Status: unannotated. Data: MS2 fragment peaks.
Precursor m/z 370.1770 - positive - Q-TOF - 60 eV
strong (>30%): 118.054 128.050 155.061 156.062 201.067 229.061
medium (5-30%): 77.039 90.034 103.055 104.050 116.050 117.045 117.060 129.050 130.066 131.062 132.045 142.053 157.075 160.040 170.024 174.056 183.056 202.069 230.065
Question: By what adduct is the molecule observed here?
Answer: [M+H]+
Question: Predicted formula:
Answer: C20H23N3O4
Question: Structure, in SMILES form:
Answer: Cc1c(C(=O)O)cnn1-c1ccc(C(=O)N(CC2CCOC2)C2CC2)cc1
